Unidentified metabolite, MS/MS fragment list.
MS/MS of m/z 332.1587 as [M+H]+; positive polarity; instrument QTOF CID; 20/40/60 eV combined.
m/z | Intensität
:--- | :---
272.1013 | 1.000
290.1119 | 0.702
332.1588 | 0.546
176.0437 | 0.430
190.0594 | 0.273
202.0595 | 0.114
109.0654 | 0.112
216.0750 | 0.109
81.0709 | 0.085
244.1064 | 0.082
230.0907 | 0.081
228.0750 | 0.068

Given [M+H]+, one obtains M = 332.1587 - 1.0073 = 331.1514 Da.
Taking C15H20F3N3O2 from the 43 candidates at 10 ppm (+2.0 ppm error, RDBE 6).
Fragment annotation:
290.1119 C12H15F3N3O2+, loss of propene (C3H6)
272.1013 C12H13F3N3O+, loss of C3H8O
244.1064 C11H13F3N3+, loss of C4H8O2
230.0907 C10H11F3N3+, loss of C5H10O2
216.0750 C9H9F3N3+, loss of C6H12O2
202.0595 C8H7F3N3+, loss of C7H14O2
190.0594 C7H7F3N3+, loss of C8H14O2
176.0437 C6H5F3N3+, loss of C9H16O2
81.0709 C6H9+, loss of C9H12F3N3O2
Our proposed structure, n1ccc(C(F)(F)F)nc1N1CCCC(CC(=O)OC(C)C)C1, matches the formula C15H20F3N3O2.
